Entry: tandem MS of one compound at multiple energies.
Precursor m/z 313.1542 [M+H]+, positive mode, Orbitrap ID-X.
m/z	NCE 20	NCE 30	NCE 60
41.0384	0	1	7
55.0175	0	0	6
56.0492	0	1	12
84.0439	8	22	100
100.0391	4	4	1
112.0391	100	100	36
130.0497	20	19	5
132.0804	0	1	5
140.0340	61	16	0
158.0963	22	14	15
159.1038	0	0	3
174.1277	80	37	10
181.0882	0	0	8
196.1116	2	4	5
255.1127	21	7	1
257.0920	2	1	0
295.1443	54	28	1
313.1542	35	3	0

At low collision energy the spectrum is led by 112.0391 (C5H6NO2+); at high energy, 84.0439 (C4H6NO+) takes over.
{"formula": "C18H20N2O3", "smiles": "CC1=CC(C)(C)N(C(=O)CN2C(=O)CCC2=O)c2ccccc21"}
